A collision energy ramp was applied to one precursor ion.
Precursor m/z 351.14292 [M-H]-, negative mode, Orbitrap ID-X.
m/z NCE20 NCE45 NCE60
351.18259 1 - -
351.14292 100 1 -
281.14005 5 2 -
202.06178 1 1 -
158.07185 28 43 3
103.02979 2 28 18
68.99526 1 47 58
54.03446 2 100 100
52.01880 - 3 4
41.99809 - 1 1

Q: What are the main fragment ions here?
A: 158.07185 C9H8N3-, 68.99526 CF3-
Q: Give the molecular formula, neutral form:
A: C17H19F3N4O
Q: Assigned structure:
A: c1ncccc1-c1cc(C(=O)NC2(C(F)(F)F)CCCCC2)n(C)n1
